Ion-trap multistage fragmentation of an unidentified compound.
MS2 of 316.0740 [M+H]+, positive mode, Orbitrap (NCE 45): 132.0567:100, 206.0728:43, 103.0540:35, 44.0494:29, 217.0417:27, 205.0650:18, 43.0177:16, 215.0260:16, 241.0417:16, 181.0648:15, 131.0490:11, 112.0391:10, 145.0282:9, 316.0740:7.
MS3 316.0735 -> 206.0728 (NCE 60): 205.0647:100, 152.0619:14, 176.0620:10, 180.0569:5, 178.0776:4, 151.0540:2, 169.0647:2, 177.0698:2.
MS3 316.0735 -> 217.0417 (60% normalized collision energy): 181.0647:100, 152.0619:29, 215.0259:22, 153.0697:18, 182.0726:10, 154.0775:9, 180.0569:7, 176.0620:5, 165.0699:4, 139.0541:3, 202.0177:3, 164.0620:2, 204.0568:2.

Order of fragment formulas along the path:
C17H15ClNO3+ -(C4H5NO2)-> C13H10ClO+
Formula	C17H14ClNO3
Smiles	CN1CC(O)=C(c2ccccc2Oc2ccc(Cl)cc2)C1=O
